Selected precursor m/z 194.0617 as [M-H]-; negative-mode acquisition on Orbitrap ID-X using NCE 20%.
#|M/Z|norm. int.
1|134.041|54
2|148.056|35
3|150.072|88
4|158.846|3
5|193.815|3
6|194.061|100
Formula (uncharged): C10H10FNO2. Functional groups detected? carboxylic acid, aniline nitrogen, benzene ring, aryl fluoride. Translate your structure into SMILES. O=C(O)C1CNc2ccc(F)cc2C1.
